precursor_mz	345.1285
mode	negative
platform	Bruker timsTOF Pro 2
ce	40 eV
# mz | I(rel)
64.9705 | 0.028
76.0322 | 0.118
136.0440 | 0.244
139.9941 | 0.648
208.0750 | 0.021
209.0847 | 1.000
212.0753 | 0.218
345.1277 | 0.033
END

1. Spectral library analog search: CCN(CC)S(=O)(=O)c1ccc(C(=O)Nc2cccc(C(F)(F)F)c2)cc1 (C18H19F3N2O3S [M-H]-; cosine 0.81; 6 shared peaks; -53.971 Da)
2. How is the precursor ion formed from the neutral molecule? [M-H]-
3. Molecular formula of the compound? C18H22N2O3S
4. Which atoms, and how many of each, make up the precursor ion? C18H21N2O3S-
5. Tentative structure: CCN(CC)S(=O)(=O)c1ccc(C(=O)Nc2cccc(C)c2)cc1
